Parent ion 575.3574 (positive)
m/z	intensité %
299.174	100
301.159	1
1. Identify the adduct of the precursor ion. [2M+Na]+
2. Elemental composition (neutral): C16H24N2O2
3. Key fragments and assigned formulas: 299.174 C16H24N2NaO2+
4. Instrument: Bruker timsTOF Pro 2
5. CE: 60 eV
6. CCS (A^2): 237.9
